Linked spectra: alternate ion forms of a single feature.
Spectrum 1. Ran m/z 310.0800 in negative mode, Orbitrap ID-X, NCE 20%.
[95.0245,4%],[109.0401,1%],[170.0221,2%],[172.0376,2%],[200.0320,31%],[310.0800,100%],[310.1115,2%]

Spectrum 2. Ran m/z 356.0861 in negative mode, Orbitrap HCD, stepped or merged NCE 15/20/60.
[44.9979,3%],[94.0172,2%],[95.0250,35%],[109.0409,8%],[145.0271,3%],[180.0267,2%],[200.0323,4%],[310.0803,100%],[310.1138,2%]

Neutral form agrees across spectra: 311.0873 from 310.0800 as [M-H]-, 311.0879 from 356.0861 as [M+HCOO]-.
What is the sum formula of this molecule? C14H12F3N3O2
Peak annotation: from the [M+HCOO]- precursor, 310.0803 C14H11F3N3O2-, 200.0323 C9H5F3NO-, 109.0409 C5H5N2O-, 95.0250 C4H3N2O-
Canonical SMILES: COc1ncc(C(=O)NCc2ccc(C(F)(F)F)cc2)cn1
Substance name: 2-METHOXY-N-{[4-(TRIFLUOROMETHYL)PHENYL]METHYL}PYRIMIDINE-5-CARBOXAMIDE
